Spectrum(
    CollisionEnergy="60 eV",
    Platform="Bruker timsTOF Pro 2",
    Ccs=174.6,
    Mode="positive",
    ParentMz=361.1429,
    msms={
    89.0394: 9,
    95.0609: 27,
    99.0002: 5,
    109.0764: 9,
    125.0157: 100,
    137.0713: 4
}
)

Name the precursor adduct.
[M+H]+
Molecular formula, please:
C18H21ClN4O2
Identify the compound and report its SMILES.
Cn1cncc1CCC(=O)N1CCN(Cc2ccc(Cl)cc2)C(=O)C1
